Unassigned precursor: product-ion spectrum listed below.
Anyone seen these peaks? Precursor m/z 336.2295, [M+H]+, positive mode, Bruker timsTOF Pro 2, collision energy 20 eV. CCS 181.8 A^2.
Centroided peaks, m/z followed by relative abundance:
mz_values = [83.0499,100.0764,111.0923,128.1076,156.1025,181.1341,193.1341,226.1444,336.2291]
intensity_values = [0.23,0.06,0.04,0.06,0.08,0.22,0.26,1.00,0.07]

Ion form [M+H]+; neutral M computed as 336.2295 - 1.0073 = 335.2222.
Candidates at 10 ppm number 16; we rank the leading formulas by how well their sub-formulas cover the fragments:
C18H29N3O3 +4.0 ppm, 100%
C12H30N7O2P +7.1 ppm, 87%
C11H29N9OS +1.9 ppm, 83%
C13H30ClN7O +6.5 ppm, 71%
C16H31F2N3S +4.6 ppm, 53%
Assigned: C18H29N3O3; ppm error +4.0; rings + double bonds 6.
Explained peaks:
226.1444 C12H20NO3+, loss of C6H10N2
193.1341 C11H17N2O+, loss of C7H13NO2
181.1341 C10H17N2O+, loss of C8H13NO2
156.1025 C8H14NO2+, loss of C10H16N2O
128.1076 C7H14NO+, loss of C11H16N2O2
111.0923 C6H11N2+, loss of C12H19NO3
100.0764 C5H10NO+, loss of C13H20N2O2
83.0499 C5H7O+, loss of C13H23N3O2
Each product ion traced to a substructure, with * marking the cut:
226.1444 *C1OCCC1CNC(=O)C1(O)CCCCC1
193.1341 *CC1CCOC1c1c(C)nn(C)c1C
181.1341 *C1CCOC1c1c(C)nn(C)c1C
156.1025 *CNC(=O)C1(O)CCCCC1
Record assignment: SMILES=Cc1nn(C)c(C)c1C1OCCC1CNC(=O)C1(O)CCCCC1; formula=C18H29N3O3
